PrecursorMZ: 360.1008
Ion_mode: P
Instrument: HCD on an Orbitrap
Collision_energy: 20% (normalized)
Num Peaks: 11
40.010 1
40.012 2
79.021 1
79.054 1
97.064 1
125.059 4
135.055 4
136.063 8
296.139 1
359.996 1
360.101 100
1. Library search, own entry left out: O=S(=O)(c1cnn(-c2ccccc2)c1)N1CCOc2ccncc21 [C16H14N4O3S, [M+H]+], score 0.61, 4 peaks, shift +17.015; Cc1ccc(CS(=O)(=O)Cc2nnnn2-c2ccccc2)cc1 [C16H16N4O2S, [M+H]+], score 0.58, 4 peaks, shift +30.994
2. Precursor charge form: [M+H]+
3. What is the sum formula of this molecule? C17H17N3O4S
4. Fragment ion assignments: 136.063 C7H8N2O+; 135.055 C7H7N2O+
5. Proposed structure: O=C1CCCN1c1ccc(S(=O)(=O)Nc2cnc3c(c2)CCO3)cc1
